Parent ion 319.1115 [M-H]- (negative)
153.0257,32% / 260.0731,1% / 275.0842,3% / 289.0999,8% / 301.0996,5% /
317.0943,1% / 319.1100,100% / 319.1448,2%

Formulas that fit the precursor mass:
C12H24F3O2PS (+0.3 ppm), C14H14F2N6O (-2.9 ppm), C11H23F2O6P (-3.9 ppm); 29 CHNOPSFCl formulas within 5 ppm
What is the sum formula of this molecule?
C14H14F2N6O
What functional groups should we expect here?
alcohol; aniline nitrogen; benzene ring; pyrazole; pyrimidine; aryl fluoride
Tentative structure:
Cn1ncc2c(NCCO)nc(Nc3ccc(F)c(F)c3)nc21
Instrument:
Orbitrap ID-X
Collision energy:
20% (normalized)
